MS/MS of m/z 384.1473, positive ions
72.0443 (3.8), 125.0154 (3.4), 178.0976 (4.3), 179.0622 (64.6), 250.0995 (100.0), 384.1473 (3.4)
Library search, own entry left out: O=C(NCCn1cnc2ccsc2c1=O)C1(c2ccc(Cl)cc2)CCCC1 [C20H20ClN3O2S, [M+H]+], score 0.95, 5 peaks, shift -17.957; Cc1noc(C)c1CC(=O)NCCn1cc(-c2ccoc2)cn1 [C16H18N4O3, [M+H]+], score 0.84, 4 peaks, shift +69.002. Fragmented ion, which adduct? [M+H]+. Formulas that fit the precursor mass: C21H22ClN3O2 (-0.1 ppm), C13H19FN9O2P (+4.4 ppm), C17H15F2N9 (-4.8 ppm); 49 CHNOPSFCl formulas within 5 ppm. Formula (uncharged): C21H22ClN3O2. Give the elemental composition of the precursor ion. C21H23ClN3O2+. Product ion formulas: 250.0995 C14H17ClNO+, 179.0622 C11H12Cl+, 178.0976 C9H12N3O+. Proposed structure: O=C(NCCn1cc(-c2ccco2)cn1)C1(c2ccc(Cl)cc2)CCCC1. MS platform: Orbitrap ID-X. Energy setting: NCE 30%.
